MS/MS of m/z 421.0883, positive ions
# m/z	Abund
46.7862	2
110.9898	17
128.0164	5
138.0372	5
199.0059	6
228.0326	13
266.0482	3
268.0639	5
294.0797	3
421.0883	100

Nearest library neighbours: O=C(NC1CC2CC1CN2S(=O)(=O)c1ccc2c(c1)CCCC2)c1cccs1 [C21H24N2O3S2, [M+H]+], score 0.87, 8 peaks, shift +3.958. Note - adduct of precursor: [M+H]+. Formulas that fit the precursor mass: C19H20N2O5S2 (-0.8 ppm), C14H20F3O9P (+3.1 ppm), C12H23ClF5N2O2PS (-3.9 ppm), C11H18F6N2O6S (+4.9 ppm), C22H14ClFN4O2 (+5.0 ppm); 142 CHNOPSFCl formulas within 5 ppm. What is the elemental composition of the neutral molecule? C19H20N2O5S2. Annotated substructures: amide, sulfonamide, benzene ring, piperidine, pyrrolidine, thiophene. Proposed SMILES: O=C(NC1CC2CC1CN2S(=O)(=O)c1ccc2c(c1)OCCO2)c1cccs1. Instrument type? Orbitrap ID-X. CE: NCE 20.
